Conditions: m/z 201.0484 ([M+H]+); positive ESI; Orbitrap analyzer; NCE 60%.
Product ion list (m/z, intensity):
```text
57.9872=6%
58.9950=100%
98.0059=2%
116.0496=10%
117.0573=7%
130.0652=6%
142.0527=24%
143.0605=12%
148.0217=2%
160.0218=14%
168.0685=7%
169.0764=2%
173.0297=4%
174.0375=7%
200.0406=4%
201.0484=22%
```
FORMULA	C11H8N2S
CLASS	Organoheterocyclic compounds > Indoles and derivatives > Indoles
SMILES	c1ccc2c(-c3nccs3)c[nH]c2c1
NAME	Camalexin
MAIN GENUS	Arabidopsis
